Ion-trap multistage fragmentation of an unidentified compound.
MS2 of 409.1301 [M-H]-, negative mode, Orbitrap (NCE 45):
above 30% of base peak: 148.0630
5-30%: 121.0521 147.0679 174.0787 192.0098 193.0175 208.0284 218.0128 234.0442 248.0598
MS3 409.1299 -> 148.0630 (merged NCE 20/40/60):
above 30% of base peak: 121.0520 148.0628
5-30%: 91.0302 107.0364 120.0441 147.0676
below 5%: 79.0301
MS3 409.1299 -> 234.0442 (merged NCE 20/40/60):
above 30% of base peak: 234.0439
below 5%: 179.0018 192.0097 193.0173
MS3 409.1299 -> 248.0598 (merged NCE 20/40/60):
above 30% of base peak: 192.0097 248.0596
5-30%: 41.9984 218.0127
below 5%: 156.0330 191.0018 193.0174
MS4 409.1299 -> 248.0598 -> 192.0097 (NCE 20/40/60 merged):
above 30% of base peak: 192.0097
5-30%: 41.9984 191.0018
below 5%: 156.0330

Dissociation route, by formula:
C19H18ClN8O- -(C13H12ClN3O)-> C6H6N5-
C19H18ClN8O- -(C8H9N5)-> C11H9ClN3O-
C19H18ClN8O- -(C7H7N5)-> C12H11ClN3O- -(C3H6N)-> C9H5ClN2O-
1. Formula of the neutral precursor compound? C19H19ClN8O
2. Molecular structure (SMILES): Cc1nc2cncc(N3CCN(Cc4nc5ccc(Cl)cc5c(=O)[nH]4)CC3)n2n1
